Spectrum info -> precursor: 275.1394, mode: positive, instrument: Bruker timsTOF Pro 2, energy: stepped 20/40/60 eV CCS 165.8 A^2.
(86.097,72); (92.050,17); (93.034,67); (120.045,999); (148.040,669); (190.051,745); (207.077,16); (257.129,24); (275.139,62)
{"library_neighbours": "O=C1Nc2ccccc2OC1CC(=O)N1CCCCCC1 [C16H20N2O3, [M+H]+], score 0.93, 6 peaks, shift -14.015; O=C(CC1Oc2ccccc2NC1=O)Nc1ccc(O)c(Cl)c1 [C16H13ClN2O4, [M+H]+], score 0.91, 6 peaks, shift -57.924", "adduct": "[M+H]+", "formula": "C15H18N2O3", "fragments": "190.051 C10H8NO3+, 148.040 C8H6NO2+, 120.045 C7H6NO+, 93.034 C6H5O+, 86.097 C5H12N+", "smiles": "CC1(CNC(=O)CC2Oc3ccccc3NC2=O)CC1"}
